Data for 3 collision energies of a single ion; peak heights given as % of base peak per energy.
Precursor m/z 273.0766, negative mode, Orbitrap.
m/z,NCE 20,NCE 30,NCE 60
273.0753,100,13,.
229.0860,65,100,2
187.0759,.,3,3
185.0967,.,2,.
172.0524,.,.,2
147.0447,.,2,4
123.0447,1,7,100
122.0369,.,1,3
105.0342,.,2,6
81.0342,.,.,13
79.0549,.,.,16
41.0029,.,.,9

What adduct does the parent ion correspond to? [M-H]-
Which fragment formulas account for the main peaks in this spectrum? 229.0860 C14H13O3-; 123.0447 C7H7O2-; 81.0342 C5H5O-; 79.0549 C6H7-
Chemical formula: C15H14O5
Propose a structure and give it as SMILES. Cc1cc(O)cc(Oc2cc(C)c(C(=O)O)c(O)c2)c1
Record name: 10-deoxygerfelin
Natural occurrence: Aspergillus fumigatus
